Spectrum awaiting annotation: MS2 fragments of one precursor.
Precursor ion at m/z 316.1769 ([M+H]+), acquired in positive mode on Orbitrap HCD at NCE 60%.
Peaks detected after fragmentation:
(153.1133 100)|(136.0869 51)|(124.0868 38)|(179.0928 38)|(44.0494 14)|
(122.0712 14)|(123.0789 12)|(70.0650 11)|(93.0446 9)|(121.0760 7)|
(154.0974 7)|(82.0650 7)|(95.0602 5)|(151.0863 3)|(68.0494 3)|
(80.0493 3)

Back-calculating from [M+H]+, 316.1769 - 1.0073 yields a neutral mass of 315.1696 Da.
Formula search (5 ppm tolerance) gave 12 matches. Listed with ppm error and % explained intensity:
C16H21N5O2 +0.3 ppm, 100%
C11H22ClN9 +3.0 ppm, 98%
C13H22FN5O3 -3.3 ppm, 100%
C14H26N3O3P -4.9 ppm, 57%
Fragments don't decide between C16H21N5O2 and C13H22FN5O3 here. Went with C16H21N5O2 (+0.3 ppm, RDBE 9).
MS2 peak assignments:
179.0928 C8H11N4O+, loss of C8H11NO
153.1133 C7H13N4+, loss of C9H9NO2
136.0869 C7H10N3+, loss of C9H12N2O2
124.0868 C6H10N3+, loss of C10H12N2O2
44.0494 C2H6N+, loss of C14H16N4O2
It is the C16H21N5O2 compound drawn as COc1ccc(NC(=O)NCc2nccc(N(C)C)n2)c(C)c1.
Exact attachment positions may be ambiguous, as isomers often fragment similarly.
